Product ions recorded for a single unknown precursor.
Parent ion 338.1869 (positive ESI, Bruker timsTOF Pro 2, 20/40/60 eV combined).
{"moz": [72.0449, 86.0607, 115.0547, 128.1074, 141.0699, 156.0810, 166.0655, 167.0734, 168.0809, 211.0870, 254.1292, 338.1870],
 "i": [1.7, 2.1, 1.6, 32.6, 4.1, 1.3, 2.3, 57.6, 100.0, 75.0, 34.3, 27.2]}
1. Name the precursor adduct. [M+H]+
2. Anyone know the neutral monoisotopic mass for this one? 337.1790
3. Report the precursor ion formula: C20H24N3O2+
4. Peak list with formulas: 254.1292 C15H16N3O+; 211.0870 C13H11N2O+; 168.0809 C12H10N+; 167.0734 C12H9N+; 128.1074 C7H14NO+
5. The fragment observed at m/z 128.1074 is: C7H14NO+
6. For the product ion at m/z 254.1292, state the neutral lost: C5H8O
7. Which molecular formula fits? C20H23N3O2
8. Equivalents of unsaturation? 11
9. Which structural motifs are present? urea, benzene ring, pyridine, morpholine
10. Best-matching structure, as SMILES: O=C(NCc1cccc(-c2ccccn2)c1)N1CCOCC1C1CC1
